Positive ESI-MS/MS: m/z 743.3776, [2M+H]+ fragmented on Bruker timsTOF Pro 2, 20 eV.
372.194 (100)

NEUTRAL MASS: 371.1845
FORMULA: C20H25N3O4
RDBE: 10
